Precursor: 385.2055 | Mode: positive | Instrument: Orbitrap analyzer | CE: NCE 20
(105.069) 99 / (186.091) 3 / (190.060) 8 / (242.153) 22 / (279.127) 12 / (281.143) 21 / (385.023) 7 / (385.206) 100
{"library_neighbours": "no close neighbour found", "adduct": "[M+H]+", "formula": "C21H28N4OS", "precursor_ion": "C21H29N4OS+", "fragments": "281.143 C13H21N4OS+; 279.127 C13H19N4OS+; 105.069 C8H9+", "smiles": "Cc1ccc(CN(Cc2cc(=O)n3nc(C(C)C)sc3n2)CC(C)C)cc1"}
